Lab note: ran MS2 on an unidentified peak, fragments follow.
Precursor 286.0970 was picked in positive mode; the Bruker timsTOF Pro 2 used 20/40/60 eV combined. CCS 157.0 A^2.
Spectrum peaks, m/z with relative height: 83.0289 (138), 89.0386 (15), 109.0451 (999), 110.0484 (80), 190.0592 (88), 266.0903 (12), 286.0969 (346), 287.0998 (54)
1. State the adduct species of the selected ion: [M+H]+
2. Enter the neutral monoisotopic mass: 285.0889
3. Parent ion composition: C13H12F4N3+
4. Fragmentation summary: 190.0592 C7H7F3N3+; 109.0451 C7H6F+
5. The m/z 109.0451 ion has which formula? C7H6F+
6. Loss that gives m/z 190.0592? C6H5F
7. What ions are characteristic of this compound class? 109.0451 = fluorobenzyl
8. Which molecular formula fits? C13H11F4N3
9. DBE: 8
10. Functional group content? benzene ring; pyrimidine; trifluoromethyl; aryl fluoride
11. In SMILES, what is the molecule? Cc1cc(C(F)(F)F)nc(NCc2ccccc2F)n1
